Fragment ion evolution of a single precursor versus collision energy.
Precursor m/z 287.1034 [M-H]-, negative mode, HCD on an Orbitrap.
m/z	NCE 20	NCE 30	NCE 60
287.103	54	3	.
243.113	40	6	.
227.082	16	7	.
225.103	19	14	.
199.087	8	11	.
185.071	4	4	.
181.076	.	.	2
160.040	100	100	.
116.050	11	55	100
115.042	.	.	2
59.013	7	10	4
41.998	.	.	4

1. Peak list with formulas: 243.113 C14H15N2O2-; 227.082 C13H11N2O2-; 225.103 C14H13N2O-; 199.087 C12H11N2O-; 116.050 C8H6N-; 59.013 C2H3O2-
2. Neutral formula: C15H16N2O4
3. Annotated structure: O=C(O)CC1CN(C(=O)c2cc3ccccc3[nH]2)CCO1
